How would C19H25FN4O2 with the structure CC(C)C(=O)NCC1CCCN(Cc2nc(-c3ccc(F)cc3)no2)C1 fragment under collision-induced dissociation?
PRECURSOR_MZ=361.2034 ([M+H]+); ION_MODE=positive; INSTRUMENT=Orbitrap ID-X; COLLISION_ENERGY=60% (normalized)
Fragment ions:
# 30-100%
58.0649 [C3H8N+]
# 5-30%
96.0804 [C6H10N+] 98.0960 [C6H12N+] 110.0960 [C7H12N+] 127.1226 [C7H15N2+] 197.1645 [C11H21N2O+]
# 0-5%
84.0804 [C5H10N+]
